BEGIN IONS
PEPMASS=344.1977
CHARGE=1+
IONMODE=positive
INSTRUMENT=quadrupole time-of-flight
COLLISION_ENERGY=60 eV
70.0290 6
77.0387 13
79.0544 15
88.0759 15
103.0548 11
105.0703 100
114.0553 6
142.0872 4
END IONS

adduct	[M+H]+
formula	C19H25N3O3
smiles	C#CCN(Cc1ccc(C)cc1)C(=O)NCCC(=O)N1CCOCC1
